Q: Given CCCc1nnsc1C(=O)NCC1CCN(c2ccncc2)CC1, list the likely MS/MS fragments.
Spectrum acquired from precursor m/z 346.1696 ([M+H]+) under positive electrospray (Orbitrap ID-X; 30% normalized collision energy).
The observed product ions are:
large: 175.123 [C11H15N2+],190.134 [C11H16N3+],192.150 [C11H18N3+],318.164. medium: 121.076 [C7H9N2+],147.092 [C9H11N2+],176.131 [C11H16N2+],218.129 [C12H16N3O+],234.106 [C12H16N3S+],258.197. small: 107.061 [C6H7N2+],284.176.
